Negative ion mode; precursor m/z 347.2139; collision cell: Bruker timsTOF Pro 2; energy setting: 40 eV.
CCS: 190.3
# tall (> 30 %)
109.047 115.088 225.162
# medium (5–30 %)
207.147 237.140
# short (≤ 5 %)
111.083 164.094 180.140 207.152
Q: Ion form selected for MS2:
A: [M-H]-
Q: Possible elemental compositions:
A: C20H29FN2O2 (-0.4 ppm), C15H32N4O3S (+4.8 ppm), C19H34ClFO2 (-5.6 ppm), C16H25FN8 (+7.3 ppm), C16H33N2O4P (+9.7 ppm); 19 CHNOPSFCl formulas within 10 ppm
Q: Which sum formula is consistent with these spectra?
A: C20H29FN2O2
Q: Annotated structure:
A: CC(C)C(NC(=O)C1CCCCC1)C(=O)NCCc1cccc(F)c1
